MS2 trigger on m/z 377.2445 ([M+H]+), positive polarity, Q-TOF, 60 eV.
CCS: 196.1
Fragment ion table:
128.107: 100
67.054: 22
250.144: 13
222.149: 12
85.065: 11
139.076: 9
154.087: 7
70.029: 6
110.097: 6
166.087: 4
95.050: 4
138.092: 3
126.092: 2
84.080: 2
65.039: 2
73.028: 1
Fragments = 250.144 C14H20NO3+, 222.149 C13H20NO2+, 128.107 C7H14NO+, 85.065 C5H9O+, 67.054 C5H7+
Formula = C21H32N2O4
Smiles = O=C(C1CCC(C(=O)N2CCOC3CCCC32)C1)N1CCOC2CCCC21
